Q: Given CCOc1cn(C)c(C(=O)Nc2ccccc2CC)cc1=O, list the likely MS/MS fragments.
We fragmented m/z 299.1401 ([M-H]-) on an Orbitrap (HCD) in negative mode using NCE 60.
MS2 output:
medium, 5-30% | 43.0187 [C2H3O-]; 78.0348 [C5H4N-]; 81.0218; 106.0299 [C6H4NO-]; 108.0455 [C6H6NO-]; 152.0718 [C8H10NO2-]
strong, above 30% of base peak | 94.0298 [C5H4NO-]; 96.0454 [C5H6NO-]; 109.0169; 122.0248 [C6H4NO2-]; 123.0327 [C6H5NO2-]; 124.0405 [C6H6NO2-]
